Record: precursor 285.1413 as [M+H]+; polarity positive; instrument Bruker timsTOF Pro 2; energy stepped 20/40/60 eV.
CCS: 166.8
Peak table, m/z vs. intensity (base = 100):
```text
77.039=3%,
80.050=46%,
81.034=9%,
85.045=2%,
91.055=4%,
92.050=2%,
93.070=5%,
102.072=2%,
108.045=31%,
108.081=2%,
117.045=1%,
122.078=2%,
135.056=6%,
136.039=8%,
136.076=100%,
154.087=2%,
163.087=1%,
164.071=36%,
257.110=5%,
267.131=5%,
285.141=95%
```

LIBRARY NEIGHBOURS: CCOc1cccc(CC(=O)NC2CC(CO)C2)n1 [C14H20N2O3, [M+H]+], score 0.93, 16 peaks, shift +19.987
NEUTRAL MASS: 284.1336
FORMULA: C14H18F2N2O2
RDBE: 6
SMILES: CCOc1cccc(CC(=O)NC2CCCC2(F)F)n1
